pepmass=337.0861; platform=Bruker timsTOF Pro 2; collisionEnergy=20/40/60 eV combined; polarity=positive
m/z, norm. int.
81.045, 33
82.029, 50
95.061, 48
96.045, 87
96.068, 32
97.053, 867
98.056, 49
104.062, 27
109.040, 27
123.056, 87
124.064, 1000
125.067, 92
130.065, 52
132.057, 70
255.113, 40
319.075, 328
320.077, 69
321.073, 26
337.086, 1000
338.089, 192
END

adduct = [M+H]+
formula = C15H16N2O5S
precursor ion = C15H17N2O5S+
fragments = 319.075 C15H15N2O4S+; 124.064 C6H8N2O+; 96.045 C5H6NO+
neutral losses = H2O (water) to 319.075
smiles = Cc1cc(C)c(S(=O)(=O)Nc2ccc(=O)n(C)c2)cc1C(=O)O
